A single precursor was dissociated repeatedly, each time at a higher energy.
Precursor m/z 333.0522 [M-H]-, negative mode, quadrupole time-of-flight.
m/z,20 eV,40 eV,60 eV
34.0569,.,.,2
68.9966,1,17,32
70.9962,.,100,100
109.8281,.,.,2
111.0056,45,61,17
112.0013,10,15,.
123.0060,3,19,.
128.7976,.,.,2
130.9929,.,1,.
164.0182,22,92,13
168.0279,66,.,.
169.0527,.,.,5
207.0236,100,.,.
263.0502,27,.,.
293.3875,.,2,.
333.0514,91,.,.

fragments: 263.0502 C12H11N2O3S-, 207.0236 C9H7N2O2S-, 168.0279 C5H5F3NO2-, 123.0060 C4H2F3O-, 68.9966 CF3-
formula: C13H13F3N2O3S
smiles: Cc1sc(-c2ccco2)nc1C(=O)NCCC(O)C(F)(F)F
name: 2-(furan-2-yl)-5-methyl-N-(4,4,4-trifluoro-3-hydroxybutyl)-1,3-thiazole-4-carboxamide
